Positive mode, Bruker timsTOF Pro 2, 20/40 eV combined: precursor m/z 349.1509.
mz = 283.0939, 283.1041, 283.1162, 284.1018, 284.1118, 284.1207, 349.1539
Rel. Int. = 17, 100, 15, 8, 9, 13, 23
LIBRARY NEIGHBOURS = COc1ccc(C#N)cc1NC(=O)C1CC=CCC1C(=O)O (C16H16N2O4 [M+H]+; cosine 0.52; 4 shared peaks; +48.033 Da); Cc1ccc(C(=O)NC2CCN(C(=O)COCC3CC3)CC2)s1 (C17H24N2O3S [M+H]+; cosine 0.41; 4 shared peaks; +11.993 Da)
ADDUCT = [M+Na]+
NEUTRAL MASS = 326.1630
CANDIDATE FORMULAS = C19H22N2O3 (-4.2 ppm), C20H20F2N2 (+6.8 ppm), C13H28FN2O2PS (+7.3 ppm), C10H18F4N8 (+8.0 ppm); 39 CHNOPSFCl formulas within 10 ppm
FORMULA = C19H22N2O3
SMILES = C1CC1NC(=O)c1cc(OC)ccc1NC(=O)C1CC2C=CC1C2
NAME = N-[2-(cyclopropylcarbamoyl)-4-methoxyphenyl]bicyclo[2.2.1]hept-5-ene-2-carboxamide
